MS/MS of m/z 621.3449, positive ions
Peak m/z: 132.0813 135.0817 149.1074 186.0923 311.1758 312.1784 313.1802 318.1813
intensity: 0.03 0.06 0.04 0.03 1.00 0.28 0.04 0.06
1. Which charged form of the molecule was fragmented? [2M+H]+
2. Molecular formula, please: C19H22N2O2
3. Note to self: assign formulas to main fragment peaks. 311.1758 C19H23N2O2+, 149.1074 C9H13N2+, 135.0817 C9H11O+
4. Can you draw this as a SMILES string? Cc1cccc(OC(C)C(=O)Nc2cccc3c2CCNC3)c1
5. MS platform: Bruker timsTOF Pro 2
6. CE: 40 eV
7. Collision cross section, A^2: 263.4
